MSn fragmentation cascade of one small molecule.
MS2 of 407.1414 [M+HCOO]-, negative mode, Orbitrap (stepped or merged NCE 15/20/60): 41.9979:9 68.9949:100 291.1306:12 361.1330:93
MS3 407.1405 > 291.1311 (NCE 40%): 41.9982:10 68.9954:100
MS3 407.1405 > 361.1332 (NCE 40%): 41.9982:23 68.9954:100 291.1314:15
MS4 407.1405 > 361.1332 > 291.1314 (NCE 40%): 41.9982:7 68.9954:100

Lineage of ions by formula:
C15H21F6N2O4- -(C4H4O4)-> C11H17F6N2-
C15H21F6N2O4- -(CH2O2)-> C14H19F6N2O2- -(CHF3)-> C13H18F3N2O2-
Write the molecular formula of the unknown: C14H20F6N2O2. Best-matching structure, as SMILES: CC1(C)CC(NC(=O)C(F)(F)F)CC(C)(CNC(=O)C(F)(F)F)C1.
